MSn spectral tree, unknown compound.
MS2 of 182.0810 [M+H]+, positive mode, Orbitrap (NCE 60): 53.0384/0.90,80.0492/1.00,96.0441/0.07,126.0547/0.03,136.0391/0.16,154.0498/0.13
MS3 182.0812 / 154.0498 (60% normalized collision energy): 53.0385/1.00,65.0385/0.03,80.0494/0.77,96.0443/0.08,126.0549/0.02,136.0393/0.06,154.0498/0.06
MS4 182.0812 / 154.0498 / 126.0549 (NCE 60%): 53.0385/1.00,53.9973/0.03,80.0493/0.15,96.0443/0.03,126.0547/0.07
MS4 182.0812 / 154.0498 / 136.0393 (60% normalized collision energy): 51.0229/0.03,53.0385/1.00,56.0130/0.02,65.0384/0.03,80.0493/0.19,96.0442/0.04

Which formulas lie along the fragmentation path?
C9H12NO3+, minus C2H4 gives C7H8NO3+, minus CO gives C6H8NO2+
C9H12NO3+, minus C2H4 gives C7H8NO3+, minus H2O gives C7H6NO2+
Anyone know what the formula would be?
C9H11NO3
What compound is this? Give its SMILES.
CCOc1nccc(C)c1C(=O)O
